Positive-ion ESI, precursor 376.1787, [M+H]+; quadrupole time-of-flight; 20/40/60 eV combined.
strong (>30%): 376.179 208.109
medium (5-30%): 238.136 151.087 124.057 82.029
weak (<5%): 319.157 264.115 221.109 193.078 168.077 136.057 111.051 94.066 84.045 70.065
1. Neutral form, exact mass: 375.1707
2. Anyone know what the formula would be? C18H22FN5O3
3. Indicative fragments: 70.065 = pyrrolinium (proline/pyrrolidine immonium)
4. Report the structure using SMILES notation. Cn1c(N2CCC(NC(=O)CCc3cncc(F)c3)C2)cc(=O)n(C)c1=O
